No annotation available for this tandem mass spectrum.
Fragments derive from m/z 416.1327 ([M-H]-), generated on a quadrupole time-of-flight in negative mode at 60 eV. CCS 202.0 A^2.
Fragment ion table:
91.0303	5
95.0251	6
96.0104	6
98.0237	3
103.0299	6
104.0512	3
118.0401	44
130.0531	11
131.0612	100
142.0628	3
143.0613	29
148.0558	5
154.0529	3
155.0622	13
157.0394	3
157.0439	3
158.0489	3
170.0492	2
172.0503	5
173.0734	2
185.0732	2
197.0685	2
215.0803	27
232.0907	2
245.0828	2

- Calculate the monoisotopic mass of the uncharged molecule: 417.1413
- what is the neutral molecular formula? C20H18F3N5O2
- functional_groups: amide, tertiary amine, benzene ring, pyridine, trifluoromethyl
- Structure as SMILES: O=C(CCc1nc(-c2ccccn2)no1)Nc1cccc2c1CN(CC(F)(F)F)C2
